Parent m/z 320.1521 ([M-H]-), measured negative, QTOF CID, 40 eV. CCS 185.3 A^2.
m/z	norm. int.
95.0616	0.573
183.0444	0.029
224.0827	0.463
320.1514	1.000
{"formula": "C18H19N5O", "fragments": "224.0827 C13H10N3O-, 95.0616 C5H7N2-", "groups": "amide; benzene ring; pyrazole", "smiles": "Cc1cc(C(=O)Nc2cc(C3CC3)nn2-c2ccccc2)n(C)n1", "name": "N-(3-cyclopropyl-1-phenyl-1H-pyrazol-5-yl)-1,3-dimethyl-1H-pyrazole-5-carboxamide"}
